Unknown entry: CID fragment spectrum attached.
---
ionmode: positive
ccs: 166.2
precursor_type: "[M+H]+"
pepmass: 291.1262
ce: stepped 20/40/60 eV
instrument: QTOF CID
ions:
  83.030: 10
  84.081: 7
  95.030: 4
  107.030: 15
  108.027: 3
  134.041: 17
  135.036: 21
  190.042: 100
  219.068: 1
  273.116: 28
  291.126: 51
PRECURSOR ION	C14H16FN4O2+
FRAGMENTS	273.116 C14H14FN4O+, 190.042 C9H5FN3O+, 84.081 C5H10N+
FORMULA	C14H15FN4O2
RDBE	9
SMILES	O=C(c1cnn(-c2ccc(F)cc2)n1)N1CCCC1CO
